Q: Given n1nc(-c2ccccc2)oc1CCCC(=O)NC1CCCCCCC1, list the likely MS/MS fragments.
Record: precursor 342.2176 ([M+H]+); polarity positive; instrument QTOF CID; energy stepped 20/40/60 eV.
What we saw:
[77.039, 4.9] C6H5+
[104.050, 3.3]
[105.034, 14.6]
[119.061, 3.3] C7H7N2+
[187.087, 33.9] C11H11N2O+
[215.082, 100.0] C12H11N2O2+
[232.109, 3.4] C12H14N3O2+
[342.218, 20.7] C20H28N3O2+
CCS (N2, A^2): 195.0
